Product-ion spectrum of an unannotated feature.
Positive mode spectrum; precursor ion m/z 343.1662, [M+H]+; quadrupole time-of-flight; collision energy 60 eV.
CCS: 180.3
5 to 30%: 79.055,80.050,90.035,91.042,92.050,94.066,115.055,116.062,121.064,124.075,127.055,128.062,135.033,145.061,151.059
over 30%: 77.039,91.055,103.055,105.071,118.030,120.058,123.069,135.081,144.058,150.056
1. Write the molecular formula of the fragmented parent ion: C19H23N2O4+
2. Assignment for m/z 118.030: C7H4NO+
3. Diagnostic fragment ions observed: 91.055 = benzyl/tropylium, 77.039 = phenyl
4. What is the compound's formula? C19H22N2O4
5. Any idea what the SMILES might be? COc1ccc(CC(=O)N2CC(O)CC2c2cccc(OC)c2)nc1
